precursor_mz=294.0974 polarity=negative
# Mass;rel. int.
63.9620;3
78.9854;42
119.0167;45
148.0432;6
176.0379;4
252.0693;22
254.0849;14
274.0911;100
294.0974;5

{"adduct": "[M-H]-", "neutral_mass": "295.1054", "candidate_formulas": "C9H17F4NO5 (+1.3 ppm), C12H19F2NO3S (-2.4 ppm), C10H14ClN9 (-4.7 ppm); 11 CHNOPSFCl formulas within 5 ppm", "formula": "C12H19F2NO3S", "precursor_ion": "C12H18F2NO3S-", "fragments": "274.0911 C12H17FNO3S-, 254.0849 C12H16NO3S-, 176.0379 C6H10NO3S-, 148.0432 C5H10NO2S-, 119.0167 C4H7O2S-, 78.9854 CH3O2S-, 63.9620 O2S-", "neutral_losses": "FH (hydrogen fluoride) to 274.0911", "smiles": "CS(=O)(=O)C1(CNC(=O)C2CCCC(F)(F)C2)CC1", "instrument": "Orbitrap ID-X", "collision_energy": "NCE 30%"}
